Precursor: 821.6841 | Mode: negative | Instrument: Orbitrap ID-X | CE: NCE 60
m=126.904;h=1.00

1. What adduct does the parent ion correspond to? [M+HCOO]-
2. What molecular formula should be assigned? C15H11I4NO4
3. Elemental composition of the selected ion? C16H12I4NO6-
4. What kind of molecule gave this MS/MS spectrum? Amino acids, peptides, and analogues
5. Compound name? L-thyroxine
6. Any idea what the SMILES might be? NC(Cc1cc(I)c(Oc2cc(I)c(O)c(I)c2)c(I)c1)C(=O)O
7. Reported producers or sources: Homo sapiens
